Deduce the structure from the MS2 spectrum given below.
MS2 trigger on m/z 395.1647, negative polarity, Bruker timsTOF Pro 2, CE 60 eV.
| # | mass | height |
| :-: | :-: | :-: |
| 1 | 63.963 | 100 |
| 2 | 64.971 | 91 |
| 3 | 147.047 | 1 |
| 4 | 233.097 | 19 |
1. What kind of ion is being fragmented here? [M-H]-
2. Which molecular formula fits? C19H28N2O5S
3. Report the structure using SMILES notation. CC(C)c1ccc(C(=O)O)cc1S(=O)(=O)N1CCN(CC2CCOC2)CC1
